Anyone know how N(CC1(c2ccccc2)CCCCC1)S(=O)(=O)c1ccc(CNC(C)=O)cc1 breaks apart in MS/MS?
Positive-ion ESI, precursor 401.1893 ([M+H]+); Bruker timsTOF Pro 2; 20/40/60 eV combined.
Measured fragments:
m/z 79.054 0.03 / 81.070 0.06 / 91.054 1.00 / 95.086 0.09 / 105.070 0.19 / 106.066 0.22 / 107.049 0.04 / 117.070 0.05 / 122.060 0.03 / 148.076 0.14 / 164.071 0.07 / 170.028 0.04 / 173.133 0.19 / 212.038 0.21 / 229.065 0.47 / 231.061 0.03
CCS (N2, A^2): 192.1
